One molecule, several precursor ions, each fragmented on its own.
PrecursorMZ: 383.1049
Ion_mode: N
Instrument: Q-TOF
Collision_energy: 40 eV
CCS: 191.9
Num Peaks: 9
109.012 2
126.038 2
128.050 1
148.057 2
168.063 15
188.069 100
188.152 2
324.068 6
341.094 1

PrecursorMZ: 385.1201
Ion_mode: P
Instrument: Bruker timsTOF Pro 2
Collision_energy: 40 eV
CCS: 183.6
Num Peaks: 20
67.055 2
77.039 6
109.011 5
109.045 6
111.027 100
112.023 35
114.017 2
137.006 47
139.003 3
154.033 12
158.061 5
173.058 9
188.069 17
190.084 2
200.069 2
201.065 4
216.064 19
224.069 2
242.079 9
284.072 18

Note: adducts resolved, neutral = 384.1122 from 383.1049 as [M-H]-, 384.1128 from 385.1201 as [M+H]+.
Q: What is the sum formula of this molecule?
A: C18H19F3N2O2S
Q: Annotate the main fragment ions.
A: from the [M-H]- precursor, 324.068 C16H13F3NOS-, 188.069 C9H9F3N-, 168.063 C9H8F2N-
Q: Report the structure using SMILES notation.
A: CC(=O)NC(CC(=O)Nc1cccc(CCC(F)(F)F)c1)c1cccs1
